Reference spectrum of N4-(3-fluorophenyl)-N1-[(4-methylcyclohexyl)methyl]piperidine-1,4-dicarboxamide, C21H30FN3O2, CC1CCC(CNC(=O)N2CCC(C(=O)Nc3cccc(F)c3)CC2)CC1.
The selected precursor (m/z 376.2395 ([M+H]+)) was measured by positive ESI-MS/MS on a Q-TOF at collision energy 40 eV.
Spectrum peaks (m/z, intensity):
(67.0546 0.03) C5H7+, (84.0811 0.34) C5H10N+,
(94.0659 0.07), (110.0607 0.07),
(112.0764 1.00) C6H10NO+, (138.0357 0.08) C7H5FNO+,
(162.0718 0.02) C10H9FN+, (206.0979 0.23) C12H13FNO+,
(223.1243 0.05) C12H16FN2O+, (249.1029 0.02) C13H14FN2O2+
